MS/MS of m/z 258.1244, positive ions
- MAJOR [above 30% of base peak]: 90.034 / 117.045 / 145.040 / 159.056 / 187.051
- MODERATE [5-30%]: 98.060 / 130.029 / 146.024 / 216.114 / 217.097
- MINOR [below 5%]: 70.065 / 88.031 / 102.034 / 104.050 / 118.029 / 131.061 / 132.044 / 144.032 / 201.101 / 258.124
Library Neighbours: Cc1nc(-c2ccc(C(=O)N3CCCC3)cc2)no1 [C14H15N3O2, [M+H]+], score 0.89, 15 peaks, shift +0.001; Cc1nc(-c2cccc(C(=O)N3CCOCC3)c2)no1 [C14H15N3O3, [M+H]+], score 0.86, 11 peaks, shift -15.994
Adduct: [M+H]+
Formula: C14H15N3O2
Smiles: Cc1nc(-c2cccc(C(=O)N3CCCC3)c2)no1
Instrument: Bruker timsTOF Pro 2
Collision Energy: 40 eV
Ccs: 161.3
